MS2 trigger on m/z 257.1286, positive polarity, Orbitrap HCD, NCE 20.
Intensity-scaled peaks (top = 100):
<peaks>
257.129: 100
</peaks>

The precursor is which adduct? [M+H]+
Which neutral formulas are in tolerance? C6H18FN6O2P (+0.1 ppm), C15H16N2O2 (+0.6 ppm), C10H19F3N2S (-3.0 ppm), C7H20N4O4S (+3.1 ppm), C10H17ClN6 (+3.9 ppm); 10 CHNOPSFCl formulas within 5 ppm
Neutral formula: C15H16N2O2
What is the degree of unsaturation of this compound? 9
